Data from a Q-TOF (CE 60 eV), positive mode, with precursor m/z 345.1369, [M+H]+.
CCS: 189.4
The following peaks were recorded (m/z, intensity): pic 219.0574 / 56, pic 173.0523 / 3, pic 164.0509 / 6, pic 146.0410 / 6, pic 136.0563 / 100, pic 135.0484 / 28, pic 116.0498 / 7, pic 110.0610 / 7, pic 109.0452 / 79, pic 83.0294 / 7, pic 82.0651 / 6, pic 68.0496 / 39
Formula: C17H17FN4O3
Top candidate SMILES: Cc1cc(F)ccc1-n1cc(O)c(C(=O)NCc2c(C)noc2C)n1
Molecule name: N-[(3,5-dimethyl-1,2-oxazol-4-yl)methyl]-1-(4-fluoro-2-methylphenyl)-4-hydroxy-1H-pyrazole-3-carboxamide
